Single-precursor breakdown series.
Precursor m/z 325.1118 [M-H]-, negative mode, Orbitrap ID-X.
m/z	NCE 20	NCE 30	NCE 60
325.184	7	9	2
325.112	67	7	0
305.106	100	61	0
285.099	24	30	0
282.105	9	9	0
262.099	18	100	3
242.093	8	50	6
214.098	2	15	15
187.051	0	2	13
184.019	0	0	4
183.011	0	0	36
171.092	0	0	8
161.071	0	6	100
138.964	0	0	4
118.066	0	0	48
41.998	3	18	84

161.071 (C9H9N2O-) becomes the base peak at high energy, while 305.106 (C14H14FN4O3-) holds that role at low energy.
1. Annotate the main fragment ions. 305.106 C14H14FN4O3-, 285.099 C14H13N4O3-, 262.099 C13H13FN3O2-, 242.093 C13H12N3O2-, 214.098 C12H12N3O-, 187.051 C10H7N2O2-, 161.071 C9H9N2O-, 118.066 C8H8N-
2. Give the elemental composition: C14H16F2N4O3
3. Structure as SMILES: NC(CC(F)F)C(=O)Nc1ccc(C2CC(=O)NC(=O)N2)cc1
